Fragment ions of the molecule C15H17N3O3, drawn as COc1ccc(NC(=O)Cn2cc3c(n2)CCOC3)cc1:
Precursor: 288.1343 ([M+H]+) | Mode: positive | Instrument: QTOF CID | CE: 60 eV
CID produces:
mz,intensity,formula
77.039,14,C6H5+
80.050,14,C5H6N+
81.045,7,C4H5N2+
93.045,10,C5H5N2+
93.057,7,C6H7N+
107.061,100,C6H7N2+
136.076,7,C8H10NO+
137.072,23,C7H9N2O+
Ion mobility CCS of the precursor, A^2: 170.8
